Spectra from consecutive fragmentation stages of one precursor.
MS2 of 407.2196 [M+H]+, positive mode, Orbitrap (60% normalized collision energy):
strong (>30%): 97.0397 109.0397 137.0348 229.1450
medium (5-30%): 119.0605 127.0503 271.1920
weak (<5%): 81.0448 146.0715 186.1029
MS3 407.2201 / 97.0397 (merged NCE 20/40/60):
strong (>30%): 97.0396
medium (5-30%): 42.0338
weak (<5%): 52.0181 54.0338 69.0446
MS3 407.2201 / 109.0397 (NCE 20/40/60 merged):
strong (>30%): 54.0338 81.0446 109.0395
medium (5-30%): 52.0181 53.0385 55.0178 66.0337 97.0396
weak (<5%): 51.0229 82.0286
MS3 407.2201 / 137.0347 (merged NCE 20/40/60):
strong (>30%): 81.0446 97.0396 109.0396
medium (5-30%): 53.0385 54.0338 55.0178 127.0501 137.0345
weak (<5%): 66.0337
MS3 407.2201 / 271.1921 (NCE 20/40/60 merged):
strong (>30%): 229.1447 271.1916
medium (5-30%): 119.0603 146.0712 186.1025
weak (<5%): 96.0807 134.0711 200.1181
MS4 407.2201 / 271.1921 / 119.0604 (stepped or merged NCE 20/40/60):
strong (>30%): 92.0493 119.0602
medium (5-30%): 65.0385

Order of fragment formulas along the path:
C22H27N6O2+, minus C18H22N4O gives C4H5N2O+
C22H27N6O2+, minus C17H22N4O gives C5H5N2O+
C22H27N6O2+, minus C16H22N4 gives C6H5N2O2+
C22H27N6O2+, minus C6H4N2O2 gives C16H23N4+, minus C9H16N2 gives C7H7N2+
FORMULA: C22H26N6O2
SMILES: CC(C)n1c(N2CC3CN(C(=O)Cn4ncccc4=O)CC3C2)nc2ccccc21
